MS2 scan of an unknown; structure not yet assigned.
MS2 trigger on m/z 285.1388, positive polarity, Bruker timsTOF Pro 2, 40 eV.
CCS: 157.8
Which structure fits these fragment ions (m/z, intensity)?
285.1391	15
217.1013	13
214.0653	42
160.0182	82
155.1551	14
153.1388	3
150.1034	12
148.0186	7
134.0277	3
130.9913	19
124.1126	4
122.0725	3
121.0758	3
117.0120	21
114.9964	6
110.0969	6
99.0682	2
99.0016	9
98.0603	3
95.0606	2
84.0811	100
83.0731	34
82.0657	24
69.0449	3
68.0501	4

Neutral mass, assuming [M+H]+: 285.1388 - 1.0073 = 284.1315 Da.
Formula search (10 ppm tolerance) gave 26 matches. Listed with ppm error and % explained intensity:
C10H14F2N8 +2.0 ppm, 81%
C12H20N4O2S +2.9 ppm, 98%
C10H22FN2O4P +4.9 ppm, 94%
Since C12H20N4O2S explains more fragment intensity than any rival, it was chosen (+2.9 ppm, RDBE 5).
Annotated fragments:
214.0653 C8H12N3O2S+, loss of pyrrolidine (C4H9N)
130.9913 C3H3N2O2S+, loss of C9H18N2
84.0811 C5H10N+, loss of C7H11N3O2S
83.0731 C5H9N+, loss of C7H12N3O2S
82.0657 C5H8N+, loss of C7H13N3O2S
Likely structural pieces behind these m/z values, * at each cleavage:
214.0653 *CC1CCCN1S(=O)(=O)c1ncc[nH]1
130.9913 *S(=O)(=O)c1ncc[nH]1
84.0811 *CN1CCCC1
83.0731 *CN1CCCC1
Output: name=2-({2-[(pyrrolidin-1-yl)methyl]pyrrolidin-1-yl}sulfonyl)-1H-imidazole; formula=C12H20N4O2S; smiles=O=S(=O)(c1ncc[nH]1)N1CCCC1CN1CCCC1
